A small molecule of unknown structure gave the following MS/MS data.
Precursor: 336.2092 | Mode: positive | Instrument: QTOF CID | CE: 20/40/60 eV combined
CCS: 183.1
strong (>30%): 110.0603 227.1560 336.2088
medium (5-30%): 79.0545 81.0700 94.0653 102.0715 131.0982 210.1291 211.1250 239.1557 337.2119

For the [M+H]+ case the neutral comes to 336.2092 - 1.0073 = 335.2019 Da.
formula_candidates=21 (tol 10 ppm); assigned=C18H26FN3O2; error=+3.0 ppm; rdbe=7
The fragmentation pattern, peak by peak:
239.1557 C13H20FN2O+, loss of C5H7NO
227.1560 C12H20FN2O+, loss of C6H7NO
110.0603 C6H8NO+, loss of C12H19FN2O
102.0715 C5H9FN+, loss of C13H18N2O2
94.0653 C6H8N+, loss of C12H19FN2O2
81.0700 C6H9+, loss of C12H18FN3O2
79.0545 C6H7+, loss of C12H20FN3O2
Structure: C1C(F)CC(CNC(=O)C2CC2C2CC2)N1Cc1nc(C)c(C)o1 (C18H26FN3O2).
